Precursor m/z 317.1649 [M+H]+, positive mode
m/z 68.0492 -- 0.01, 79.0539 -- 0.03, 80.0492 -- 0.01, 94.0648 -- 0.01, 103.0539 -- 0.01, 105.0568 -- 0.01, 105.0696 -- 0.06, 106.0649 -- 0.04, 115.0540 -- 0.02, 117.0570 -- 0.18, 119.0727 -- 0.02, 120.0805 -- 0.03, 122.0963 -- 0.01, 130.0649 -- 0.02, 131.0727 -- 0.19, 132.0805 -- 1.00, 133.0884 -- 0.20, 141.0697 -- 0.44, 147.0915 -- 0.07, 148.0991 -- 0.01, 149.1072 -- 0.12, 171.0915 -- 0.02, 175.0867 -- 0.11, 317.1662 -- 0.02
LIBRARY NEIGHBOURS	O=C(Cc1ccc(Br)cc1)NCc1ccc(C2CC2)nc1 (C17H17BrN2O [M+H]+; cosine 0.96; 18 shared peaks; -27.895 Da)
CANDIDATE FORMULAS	C21H20N2O (+0.2 ppm), C13H22ClFN6 (-0.7 ppm), C10H25FN4O4S (-1.4 ppm), C8H19F3N8O2 (-2.2 ppm), C12H26ClFN2O4 (+3.5 ppm); 16 CHNOPSFCl formulas within 5 ppm
FORMULA	C21H20N2O
GROUPS	amide; benzene ring; pyridine
SMILES	O=C(Cc1cccc2ccccc12)NCc1ccc(C2CC2)nc1
INSTRUMENT	Orbitrap ID-X
COLLISION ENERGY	60% (normalized)
